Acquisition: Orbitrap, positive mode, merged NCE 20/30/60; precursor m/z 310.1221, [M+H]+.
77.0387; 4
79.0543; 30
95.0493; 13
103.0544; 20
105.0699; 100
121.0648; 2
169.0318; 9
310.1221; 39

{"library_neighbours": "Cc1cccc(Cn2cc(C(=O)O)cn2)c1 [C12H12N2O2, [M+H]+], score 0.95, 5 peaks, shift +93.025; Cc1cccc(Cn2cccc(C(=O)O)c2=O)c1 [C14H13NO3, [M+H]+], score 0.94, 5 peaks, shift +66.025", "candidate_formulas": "C14H19N3O3S (+0.4 ppm), C22H15NO (-1.7 ppm), C12H21FNO5P (+2.2 ppm); 19 CHNOPSFCl formulas within 5 ppm", "formula": "C14H19N3O3S", "diagnostic_ions": "77.0387 = phenyl", "smiles": "CCc1ccccc1S(=O)(=O)Nc1nnc(C(C)(C)C)o1"}
